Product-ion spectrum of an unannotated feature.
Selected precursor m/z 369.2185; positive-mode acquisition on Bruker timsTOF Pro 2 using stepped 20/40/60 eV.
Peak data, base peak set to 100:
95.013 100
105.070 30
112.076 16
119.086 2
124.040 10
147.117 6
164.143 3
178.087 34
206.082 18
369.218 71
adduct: [M+H]+
neutral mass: 368.2100
precursor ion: C22H29N2O3+
formula: C22H28N2O3
smiles: Cc1cccc(C(C)(C)CNC(=O)C2CCN(C(=O)c3ccco3)CC2)c1
